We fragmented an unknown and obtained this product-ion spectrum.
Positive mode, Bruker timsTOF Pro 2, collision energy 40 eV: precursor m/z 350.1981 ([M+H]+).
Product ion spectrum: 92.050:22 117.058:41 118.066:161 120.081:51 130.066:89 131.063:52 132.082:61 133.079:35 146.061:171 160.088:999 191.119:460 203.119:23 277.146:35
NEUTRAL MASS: 349.1903
FRAGMENTS: 191.119 C11H15N2O+, 160.088 C9H10N3+, 146.061 C9H8NO+, 132.082 C9H10N+, 131.063 C8H7N2+, 130.066 C9H8N+, 120.081 C8H10N+, 118.066 C8H8N+
FORMULA: C20H23N5O
RDBE: 12
GROUPS: lactam; aniline nitrogen; nitrile; pyridine
SMILES: CCN1C(=O)CC(CNc2nc(C)cc(C)c2C#N)C1c1cccnc1
